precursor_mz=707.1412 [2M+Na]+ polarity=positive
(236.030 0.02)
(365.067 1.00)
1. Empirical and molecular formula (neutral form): C14H13F3N4OS
2. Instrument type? Bruker timsTOF Pro 2
3. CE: 20/40/60 eV combined
4. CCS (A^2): 258.2
